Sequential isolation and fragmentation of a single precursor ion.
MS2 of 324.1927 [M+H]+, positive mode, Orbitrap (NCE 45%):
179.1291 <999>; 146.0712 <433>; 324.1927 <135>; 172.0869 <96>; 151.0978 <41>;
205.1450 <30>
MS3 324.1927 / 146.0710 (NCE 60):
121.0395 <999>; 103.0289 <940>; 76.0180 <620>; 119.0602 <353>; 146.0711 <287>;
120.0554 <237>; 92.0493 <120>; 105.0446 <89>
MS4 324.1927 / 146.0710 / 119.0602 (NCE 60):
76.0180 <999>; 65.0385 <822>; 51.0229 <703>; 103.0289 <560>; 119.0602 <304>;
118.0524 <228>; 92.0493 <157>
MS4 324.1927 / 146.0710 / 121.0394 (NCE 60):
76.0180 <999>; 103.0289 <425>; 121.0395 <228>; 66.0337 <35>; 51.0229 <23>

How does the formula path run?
C17H22N7+, minus C9H14N4 gives C8H8N3+, minus CHN gives C7H7N2+
1. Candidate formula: C17H21N7
2. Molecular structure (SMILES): CCNc1cc(C)nc(N2CCN(c3cc(C#N)ccn3)CC2)n1
